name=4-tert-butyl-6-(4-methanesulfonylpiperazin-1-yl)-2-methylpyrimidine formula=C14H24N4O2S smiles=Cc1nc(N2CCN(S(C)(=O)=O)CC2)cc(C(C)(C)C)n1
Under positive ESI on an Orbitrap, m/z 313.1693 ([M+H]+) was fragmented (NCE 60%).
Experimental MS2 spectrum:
peakList:
- [137.0944, 19]
- [150.1149, 21]
- [164.1179, 34]
- [164.1312, 11]
- [166.1337, 10]
- [178.1337, 31]
- [179.1415, 100]
- [192.1493, 60]
- [193.1572, 8]
- [206.1651, 16]
- [233.1760, 23]
- [313.1692, 25]
